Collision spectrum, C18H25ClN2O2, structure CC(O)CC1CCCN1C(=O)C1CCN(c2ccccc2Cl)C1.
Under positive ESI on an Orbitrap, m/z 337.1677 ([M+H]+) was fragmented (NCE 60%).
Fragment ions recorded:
180.057:100[C10H11ClN+] 70.065:70[C4H8N+] 138.010:57[C7H5ClN+] 69.033:24[C4H5O+] 178.042:22[C10H9ClN+] 112.111:13[C7H14N+] 95.085:11[C7H11+] 130.122:10[C7H16NO+]
